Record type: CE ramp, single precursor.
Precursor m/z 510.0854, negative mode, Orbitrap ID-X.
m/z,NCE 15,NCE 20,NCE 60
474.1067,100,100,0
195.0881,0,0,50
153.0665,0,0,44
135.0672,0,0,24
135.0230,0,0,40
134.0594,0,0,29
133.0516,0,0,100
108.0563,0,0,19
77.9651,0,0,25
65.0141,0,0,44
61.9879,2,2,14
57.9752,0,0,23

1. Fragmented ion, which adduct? [M+Cl]-
2. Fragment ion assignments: 474.1067 C18H22F2N5O4S2-; 135.0230 C3H7N2O2S-; 77.9651 NO2S-; 57.9752 CNS-
3. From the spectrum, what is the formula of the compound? C18H23F2N5O4S2
4. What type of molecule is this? Aryl thioethers
5. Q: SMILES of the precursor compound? c1(NS(=O)(=O)N2CCC2)cc(NC(C)C(O)CO)nc(SCc2cccc(F)c2F)n1
